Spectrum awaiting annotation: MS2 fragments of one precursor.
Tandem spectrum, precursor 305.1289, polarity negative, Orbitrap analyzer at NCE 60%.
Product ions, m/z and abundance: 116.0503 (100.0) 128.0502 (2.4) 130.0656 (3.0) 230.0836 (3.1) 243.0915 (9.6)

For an [M-H]- ion, the uncharged species has mass 305.1289 + 1.0073 = 306.1362 Da.
Formula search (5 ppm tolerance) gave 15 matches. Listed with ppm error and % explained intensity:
C9H16F2N8O2 -0.8 ppm, 98%
C19H18N2O2 -2.1 ppm, 100%
C10H20FN6O2P -2.5 ppm, 100%
C12H15FN8O +2.9 ppm, 100%
Rather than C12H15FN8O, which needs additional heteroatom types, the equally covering C19H18N2O2 is selected (-2.1 ppm, RDBE 12).
Interpretation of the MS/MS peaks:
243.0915 C17H11N2-, loss of C2H6O2
130.0656 C9H8N-, loss of C10H9NO2
116.0503 C8H6N-, loss of C11H11NO2
These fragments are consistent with Fusarindole B, C19H18N2O2 (OCC(O)C(c1c[nH]c2ccccc12)c1c[nH]c2ccccc12).
Chemical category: Organoheterocyclic compounds > Indoles and derivatives > Indoles
